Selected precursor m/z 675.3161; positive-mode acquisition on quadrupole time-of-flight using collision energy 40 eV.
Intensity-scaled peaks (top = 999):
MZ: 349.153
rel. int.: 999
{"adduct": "[2M+Na]+", "formula": "C19H22N2O3"}
